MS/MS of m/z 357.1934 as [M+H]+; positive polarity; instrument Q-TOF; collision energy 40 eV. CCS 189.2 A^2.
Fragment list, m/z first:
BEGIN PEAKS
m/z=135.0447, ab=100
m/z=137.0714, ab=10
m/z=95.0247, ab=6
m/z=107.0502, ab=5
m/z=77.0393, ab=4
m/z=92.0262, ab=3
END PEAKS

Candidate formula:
C19H24N4O3
Structural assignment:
COc1ccc(C(=O)N2CCN(C(=O)c3cn(C(C)C)cn3)CC2)cc1
